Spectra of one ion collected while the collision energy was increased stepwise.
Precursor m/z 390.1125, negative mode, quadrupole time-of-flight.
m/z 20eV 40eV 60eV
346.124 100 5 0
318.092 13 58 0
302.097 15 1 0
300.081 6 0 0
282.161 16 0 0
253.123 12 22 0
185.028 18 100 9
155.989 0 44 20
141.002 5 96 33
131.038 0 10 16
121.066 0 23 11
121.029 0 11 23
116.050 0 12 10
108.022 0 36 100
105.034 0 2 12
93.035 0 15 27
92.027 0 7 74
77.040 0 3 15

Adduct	[M-H]-
Fragments	346.124 C17H20N3O3S-, 318.092 C15H16N3O3S-, 302.097 C15H16N3O2S-, 185.028 C8H9O3S-, 141.002 C6H5O2S-, 121.066 C8H9O-, 121.029 C7H5O2-, 116.050 C8H6N-
Formula	C18H21N3O5S
Smiles	CCOc1ccc(S(=O)(=O)N2CC=C(c3ccnn3C)CC2)cc1C(=O)O
